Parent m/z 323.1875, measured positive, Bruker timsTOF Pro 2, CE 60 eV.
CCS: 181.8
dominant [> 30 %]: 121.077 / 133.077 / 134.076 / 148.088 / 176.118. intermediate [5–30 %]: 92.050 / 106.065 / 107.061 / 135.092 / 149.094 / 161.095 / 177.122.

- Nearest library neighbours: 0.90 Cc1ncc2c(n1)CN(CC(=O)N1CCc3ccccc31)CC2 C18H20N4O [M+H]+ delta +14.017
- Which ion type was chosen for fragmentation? [M+H]+
- State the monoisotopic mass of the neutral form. 322.1794
- Formula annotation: C19H22N4O
- Which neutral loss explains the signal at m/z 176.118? C9H9NO
- Structure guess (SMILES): Cc1ncc2c(n1)CN(C(C)C(=O)N1CCc3ccccc31)CC2
